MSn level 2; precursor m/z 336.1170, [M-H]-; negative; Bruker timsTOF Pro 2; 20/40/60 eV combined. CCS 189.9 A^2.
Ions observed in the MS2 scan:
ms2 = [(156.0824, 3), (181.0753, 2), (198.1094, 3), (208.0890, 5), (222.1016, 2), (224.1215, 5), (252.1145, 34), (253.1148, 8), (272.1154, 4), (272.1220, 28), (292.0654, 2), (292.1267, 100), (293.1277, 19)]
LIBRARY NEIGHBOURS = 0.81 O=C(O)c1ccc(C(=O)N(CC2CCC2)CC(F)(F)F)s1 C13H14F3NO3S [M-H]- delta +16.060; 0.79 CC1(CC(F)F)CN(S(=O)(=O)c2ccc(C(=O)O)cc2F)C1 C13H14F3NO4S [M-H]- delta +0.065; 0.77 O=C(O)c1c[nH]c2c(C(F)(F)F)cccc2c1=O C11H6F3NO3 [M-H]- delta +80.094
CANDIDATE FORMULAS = C16H17F2N3O3 (+1.4 ppm), C12H23ClF3NO4 (-7.4 ppm), C14H25ClNO4P (+9.8 ppm); 60 CHNOPSFCl formulas within 10 ppm
FORMULA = C16H17F2N3O3
FRAGMENTS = 292.1267 C15H16F2N3O-, 252.1145 C15H14N3O-
SMILES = Cn1ncc(C(=O)Nc2ccc(C(C)(C)C(=O)O)cc2)c1C(F)F
